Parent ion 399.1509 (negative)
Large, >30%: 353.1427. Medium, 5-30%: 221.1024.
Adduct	[M+HCOO]-
Neutral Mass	354.1526
Formula	C14H26O10
Precursor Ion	C15H27O12-
Fragments	221.1024 C9H17O6-
Rdbe	2
Smiles	CCCOC1OC(CO)C(O)C(O)C1OC1OCC(O)C(O)C1O
Instrument	Orbitrap ID-X
Collision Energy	15% (normalized)
